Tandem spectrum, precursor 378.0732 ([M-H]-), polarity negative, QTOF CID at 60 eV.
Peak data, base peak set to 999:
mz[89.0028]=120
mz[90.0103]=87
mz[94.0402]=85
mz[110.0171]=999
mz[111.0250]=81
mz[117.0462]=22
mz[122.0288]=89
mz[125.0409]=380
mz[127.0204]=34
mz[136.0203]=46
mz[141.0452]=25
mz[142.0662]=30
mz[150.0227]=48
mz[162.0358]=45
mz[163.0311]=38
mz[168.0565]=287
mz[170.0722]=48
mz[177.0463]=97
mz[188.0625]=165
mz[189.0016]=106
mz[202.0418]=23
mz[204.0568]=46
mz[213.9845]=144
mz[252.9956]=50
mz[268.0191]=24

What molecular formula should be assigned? C17H15F2N3O3S
Can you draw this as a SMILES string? COc1cc(S(=O)(=O)Nc2ccnn2Cc2ccccc2F)ccc1F
